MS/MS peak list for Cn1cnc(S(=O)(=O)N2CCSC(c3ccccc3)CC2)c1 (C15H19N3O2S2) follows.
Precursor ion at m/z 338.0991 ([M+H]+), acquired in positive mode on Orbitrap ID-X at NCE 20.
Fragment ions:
338.0994 | 8 = C15H20N3O2S2+ / 234.0366 | 100 = C7H12N3O2S2+ / 174.0332 | 7 = C5H8N3O2S+ / 117.0696 | 57 = C9H9+ / 95.0601 | 4 / 88.0213 | 3 = C3H6NS+
